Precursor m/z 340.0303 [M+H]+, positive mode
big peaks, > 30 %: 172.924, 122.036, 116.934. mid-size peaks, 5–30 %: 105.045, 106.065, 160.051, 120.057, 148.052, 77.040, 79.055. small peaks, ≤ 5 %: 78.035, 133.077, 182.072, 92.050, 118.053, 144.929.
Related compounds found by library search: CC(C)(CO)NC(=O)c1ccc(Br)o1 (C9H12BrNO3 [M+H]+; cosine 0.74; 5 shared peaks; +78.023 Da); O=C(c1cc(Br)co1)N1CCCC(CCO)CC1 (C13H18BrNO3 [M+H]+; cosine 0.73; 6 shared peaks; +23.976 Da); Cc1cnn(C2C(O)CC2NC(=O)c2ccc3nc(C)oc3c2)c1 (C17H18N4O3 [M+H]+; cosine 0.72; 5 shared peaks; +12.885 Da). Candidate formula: C13H14BrN3O3. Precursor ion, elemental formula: C13H15BrN3O3+. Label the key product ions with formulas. 172.924 C5H2BrO2+, 122.036 C5H4N3O+, 116.934 C3H2Br+, 106.065 C7H8N+, 105.045 C6H5N2+. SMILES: O=C(Nc1cc(C2CCCOC2)[nH]n1)c1ccc(Br)o1. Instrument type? Bruker timsTOF Pro 2. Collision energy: 60 eV. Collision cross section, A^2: 172.4.
